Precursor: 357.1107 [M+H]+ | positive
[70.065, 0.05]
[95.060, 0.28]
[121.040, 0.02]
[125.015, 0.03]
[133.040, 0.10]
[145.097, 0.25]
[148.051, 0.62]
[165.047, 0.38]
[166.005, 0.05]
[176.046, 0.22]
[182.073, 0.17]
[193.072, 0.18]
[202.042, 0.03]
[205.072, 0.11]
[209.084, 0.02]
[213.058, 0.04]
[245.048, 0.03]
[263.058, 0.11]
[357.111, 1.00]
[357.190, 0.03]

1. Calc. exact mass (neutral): 356.1040
2. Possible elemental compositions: C15H21Cl2F3N2 (+0.1 ppm), C16H18F6S (+0.2 ppm), C9H18F5N4O3P (-0.7 ppm), C18H17ClN4O2 (-1.6 ppm), C11H14ClFN10O (+2.7 ppm); 53 CHNOPSFCl formulas within 5 ppm
3. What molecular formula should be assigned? C18H17ClN4O2
4. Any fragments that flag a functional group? 125.015 = chlorobenzyl, 70.065 = pyrrolinium (proline/pyrrolidine immonium)
5. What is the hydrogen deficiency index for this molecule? 12
6. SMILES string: c1ccc(Cl)c(C2CCCN2C(=O)Cn2nc3ccccn3c2=O)c1
7. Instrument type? Orbitrap ID-X
8. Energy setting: NCE 20%
